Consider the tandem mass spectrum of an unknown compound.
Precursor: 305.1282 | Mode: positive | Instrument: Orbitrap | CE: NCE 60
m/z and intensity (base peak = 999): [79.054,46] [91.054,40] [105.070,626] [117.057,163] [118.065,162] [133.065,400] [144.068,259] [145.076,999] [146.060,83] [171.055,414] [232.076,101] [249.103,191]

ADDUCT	[M+H]+
NEUTRAL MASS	304.1212
PRECURSOR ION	C19H17N2O2+
FRAGMENTS	249.103 C16H13N2O+, 171.055 C10H7N2O+, 145.076 C9H9N2+, 144.068 C9H8N2+, 133.065 C9H9O+, 118.065 C8H8N+, 117.057 C8H7N+, 105.070 C8H9+
DIAGNOSTIC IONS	91.054 = benzyl/tropylium
FORMULA	C19H16N2O2
RDBE	13
GROUPS	amide; benzene ring; pyridine
SMILES	O=C(Nc1cnc2ccccc2c1)C1CCOc2ccccc21
